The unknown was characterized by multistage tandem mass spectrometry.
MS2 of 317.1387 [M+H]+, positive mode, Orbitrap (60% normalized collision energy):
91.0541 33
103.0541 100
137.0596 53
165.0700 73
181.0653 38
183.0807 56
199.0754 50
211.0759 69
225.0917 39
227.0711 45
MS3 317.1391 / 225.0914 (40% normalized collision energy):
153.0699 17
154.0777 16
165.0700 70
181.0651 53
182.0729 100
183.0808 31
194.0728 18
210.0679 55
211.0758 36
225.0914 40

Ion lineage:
C18H21O5+, minus C3H8O3 gives C15H13O2+
Formula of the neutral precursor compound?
C18H20O5
To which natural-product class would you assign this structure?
Shikimates and Phenylpropanoids / Stilbenoids / Monomeric stilbenes
Predicted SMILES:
COc1ccc(C=Cc2cc(OC)c(OC)c(OC)c2)cc1O
Structure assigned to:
Combretastatin A4
Where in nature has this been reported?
Combretum erythrophyllum
